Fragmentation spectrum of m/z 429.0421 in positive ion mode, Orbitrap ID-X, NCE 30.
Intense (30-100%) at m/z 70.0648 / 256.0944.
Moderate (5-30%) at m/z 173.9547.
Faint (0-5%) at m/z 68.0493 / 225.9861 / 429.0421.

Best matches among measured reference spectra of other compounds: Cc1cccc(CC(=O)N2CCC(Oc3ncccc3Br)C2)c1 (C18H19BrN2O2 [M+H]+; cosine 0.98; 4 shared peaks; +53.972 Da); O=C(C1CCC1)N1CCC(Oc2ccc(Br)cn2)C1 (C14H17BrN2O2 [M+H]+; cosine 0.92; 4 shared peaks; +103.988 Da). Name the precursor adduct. [M+H]+. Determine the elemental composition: C18H16BrF3N2O2. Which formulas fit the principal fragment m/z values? 256.0944 C13H13F3NO+, 173.9547 C5H5BrNO+, 70.0648 C4H8N+. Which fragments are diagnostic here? 70.0648 = pyrrolinium (proline/pyrrolidine immonium). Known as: 1-{3-[(5-bromopyridin-2-yl)oxy]pyrrolidin-1-yl}-2-[3-(trifluoromethyl)phenyl]ethan-1-one. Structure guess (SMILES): C1CN(C(=O)Cc2cccc(C(F)(F)F)c2)CC1Oc1ccc(Br)cn1.
